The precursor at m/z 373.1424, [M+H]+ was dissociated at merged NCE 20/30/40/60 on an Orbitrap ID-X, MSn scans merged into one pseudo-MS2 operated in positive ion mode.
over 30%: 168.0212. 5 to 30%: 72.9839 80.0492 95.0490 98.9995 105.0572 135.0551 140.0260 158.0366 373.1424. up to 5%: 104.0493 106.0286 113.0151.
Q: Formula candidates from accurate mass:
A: C10H22F5N4O3P (+0.4 ppm), C19H21ClN4O2 (-0.5 ppm), C16H25Cl2F3N2 (+1.2 ppm), C18H25ClO6 (+3.1 ppm), C12H17F5N6O2 (+4.9 ppm); 54 CHNOPSFCl formulas within 5 ppm
Q: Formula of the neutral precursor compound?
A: C19H21ClN4O2
Q: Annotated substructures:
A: amide; aniline nitrogen; benzene ring; pyridine; piperidine; aryl chloride
Q: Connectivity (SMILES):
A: CNc1ccc(Cl)c(C(=O)NC2CCN(C(=O)c3ccncc3)CC2)c1
